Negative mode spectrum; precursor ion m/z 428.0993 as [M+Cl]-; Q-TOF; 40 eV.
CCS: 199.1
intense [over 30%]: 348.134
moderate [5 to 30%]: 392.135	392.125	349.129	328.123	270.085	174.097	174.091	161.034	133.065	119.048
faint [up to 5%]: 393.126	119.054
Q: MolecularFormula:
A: C19H18F3N3O3
Q: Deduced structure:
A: O=C(O)c1cccc(C(=O)NC2CCN(c3ccc(C(F)(F)F)cn3)CC2)c1
